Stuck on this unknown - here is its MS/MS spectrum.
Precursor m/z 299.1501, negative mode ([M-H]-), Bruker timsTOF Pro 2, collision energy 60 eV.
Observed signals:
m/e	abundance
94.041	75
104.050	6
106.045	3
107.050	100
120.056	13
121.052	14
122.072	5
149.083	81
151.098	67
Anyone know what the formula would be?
C16H20N4O2
Which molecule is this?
2-(4-methylphenoxy)-1-[4-(4H-1,2,4-triazol-3-yl)piperidin-1-yl]ethan-1-one
SMILES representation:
c1cc(OCC(=O)N2CCC(c3nnc[nH]3)CC2)ccc1C
